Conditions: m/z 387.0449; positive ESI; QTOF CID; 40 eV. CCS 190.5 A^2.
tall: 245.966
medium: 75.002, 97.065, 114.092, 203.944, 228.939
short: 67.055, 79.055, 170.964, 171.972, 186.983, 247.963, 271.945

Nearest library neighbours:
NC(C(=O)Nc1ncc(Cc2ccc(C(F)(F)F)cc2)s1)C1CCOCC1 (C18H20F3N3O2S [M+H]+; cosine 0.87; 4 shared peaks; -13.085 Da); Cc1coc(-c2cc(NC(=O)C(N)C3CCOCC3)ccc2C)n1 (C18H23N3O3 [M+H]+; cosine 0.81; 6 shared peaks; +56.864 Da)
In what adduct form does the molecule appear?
[M+H]+
Neutral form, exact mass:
386.0371
What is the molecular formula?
C15H16Cl2N4O2S
Write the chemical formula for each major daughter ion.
245.966 C8H6Cl2N3S+; 114.092 C6H12NO+; 97.065 C6H9O+
Proposed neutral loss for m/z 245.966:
C7H11NO2
rdbe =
9
What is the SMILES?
NC(C(=O)Nc1nnc(-c2c(Cl)cccc2Cl)s1)C1CCOCC1
